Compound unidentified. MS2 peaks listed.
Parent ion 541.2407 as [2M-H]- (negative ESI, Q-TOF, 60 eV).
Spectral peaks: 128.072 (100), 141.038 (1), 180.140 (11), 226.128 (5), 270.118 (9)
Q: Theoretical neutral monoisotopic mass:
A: 271.1242
Q: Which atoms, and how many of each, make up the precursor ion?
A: C26H41N2O6S2-
Q: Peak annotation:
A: 270.118 C13H20NO3S-, 226.128 C12H20NOS-, 180.140 C11H18NO-, 128.072 C6H10NO2-
Q: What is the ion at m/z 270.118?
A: C13H20NO3S-
Q: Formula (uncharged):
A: C13H21NO3S
Q: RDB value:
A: 4
Q: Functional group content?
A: carboxylic acid; amide; thioether; piperidine
Q: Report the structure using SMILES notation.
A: O=C(O)C1CCCCN1C(=O)CC1CCSCC1
Q: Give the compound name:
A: 1-[2-(thian-4-yl)acetyl]piperidine-2-carboxylic acid
